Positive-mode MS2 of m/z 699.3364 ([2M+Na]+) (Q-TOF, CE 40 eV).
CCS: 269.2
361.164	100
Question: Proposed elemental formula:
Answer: C19H22N4O2
Question: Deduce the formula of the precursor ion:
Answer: C38H44N8NaO4+
Question: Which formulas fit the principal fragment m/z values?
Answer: 361.164 C19H22N4NaO2+
